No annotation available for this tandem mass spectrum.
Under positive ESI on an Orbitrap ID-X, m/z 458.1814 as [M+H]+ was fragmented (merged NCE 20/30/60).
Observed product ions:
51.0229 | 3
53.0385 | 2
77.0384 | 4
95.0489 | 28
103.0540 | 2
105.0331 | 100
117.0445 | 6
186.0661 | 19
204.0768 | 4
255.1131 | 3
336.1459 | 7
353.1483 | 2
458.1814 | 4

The [M+H]+ assignment implies a neutral mass of 458.1814 - 1.0073 = 457.1741 Da.
5 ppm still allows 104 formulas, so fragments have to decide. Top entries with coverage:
C20H24ClN9O2 -0.1 ppm, 100%
C19H24N9O3P +0.3 ppm, 100%
C25H23N5O4 -1.9 ppm, 100%
Fragment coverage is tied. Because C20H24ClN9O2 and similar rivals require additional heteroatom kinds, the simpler C25H23N5O4 is chosen (-1.9 ppm; RDBE 17).
Interpreting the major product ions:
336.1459 C18H18N5O2+, loss of C7H6O2
186.0661 C10H8N3O+, loss of C15H16N2O3
117.0445 C7H5N2+, loss of C18H19N3O4
105.0331 C7H5O+, loss of C18H19N5O3; benzoyl
77.0384 C6H5+, loss of C19H19N5O4; phenyl
With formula C25H23N5O4, the structure that explains the spectrum is COc1cc(NC(=O)c2nn(-c3ccccc3)nc2C)c(OC)cc1NC(=O)c1ccccc1.
